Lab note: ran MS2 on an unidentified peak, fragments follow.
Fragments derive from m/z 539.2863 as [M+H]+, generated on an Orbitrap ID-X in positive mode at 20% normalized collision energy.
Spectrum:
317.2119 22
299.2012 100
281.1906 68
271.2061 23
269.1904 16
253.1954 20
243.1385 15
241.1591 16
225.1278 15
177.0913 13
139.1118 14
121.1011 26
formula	C28H42O10
smiles	CC(=O)OC12CC(C)C(O)C1C=C(COC1OC(CO)C(O)C(O)C1O)CCC1C(C=C(C)C2=O)C1(C)C
